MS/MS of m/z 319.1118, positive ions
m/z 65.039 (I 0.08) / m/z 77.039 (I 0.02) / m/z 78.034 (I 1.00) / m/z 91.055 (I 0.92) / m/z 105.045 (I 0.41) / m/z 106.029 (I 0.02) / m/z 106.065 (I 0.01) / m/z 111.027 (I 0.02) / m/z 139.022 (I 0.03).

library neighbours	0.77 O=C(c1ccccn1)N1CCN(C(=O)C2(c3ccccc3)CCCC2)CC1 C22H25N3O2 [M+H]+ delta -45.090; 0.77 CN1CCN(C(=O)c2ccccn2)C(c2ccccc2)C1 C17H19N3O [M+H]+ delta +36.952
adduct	[M+H]+
formula	C16H18N2O3S
precursor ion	C16H19N2O3S+
fragments	139.022 C7H7OS+; 105.045 C6H5N2+; 91.055 C7H7+; 78.034 C5H4N+
smiles	Cc1ccc(S(=O)(=O)CC(C)NC(=O)c2ccccn2)cc1
name	N-[1-(4-methylbenzenesulfonyl)propan-2-yl]pyridine-2-carboxamide
instrument	Bruker timsTOF Pro 2
collision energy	60 eV
ccs	174.2
